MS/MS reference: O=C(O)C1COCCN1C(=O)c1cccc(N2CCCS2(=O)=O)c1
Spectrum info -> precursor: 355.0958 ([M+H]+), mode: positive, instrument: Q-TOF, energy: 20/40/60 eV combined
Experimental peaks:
major (>30%) at m/z 224.0380.
moderate (5-30%) at m/z 104.0500 117.0577 196.0433 309.0908 355.0972.
minor (<5%) at m/z 77.0390 105.0702 130.0654 131.0729 132.0450 132.0813.
